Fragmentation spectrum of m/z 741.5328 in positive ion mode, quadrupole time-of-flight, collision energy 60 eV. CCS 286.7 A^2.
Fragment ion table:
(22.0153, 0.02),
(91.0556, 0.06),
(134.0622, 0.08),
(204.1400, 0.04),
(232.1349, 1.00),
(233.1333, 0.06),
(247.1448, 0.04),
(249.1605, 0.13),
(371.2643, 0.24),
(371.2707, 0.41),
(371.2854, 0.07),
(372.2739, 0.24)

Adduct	[2M+H]+
Neutral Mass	370.2620
Precursor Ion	C46H69N4O4+
Fragments	371.2707 C23H35N2O2+, 249.1605 C14H21N2O2+, 232.1349 C14H18NO2+
Diagnostic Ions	91.0556 = benzyl/tropylium
Formula	C23H34N2O2
Rdbe	8
Groups	amide, secondary amine, benzene ring, morpholine
Smiles	CC1CN(C(=O)c2ccc(CNC3CCCCC3C3CC3)cc2)CC(C)O1
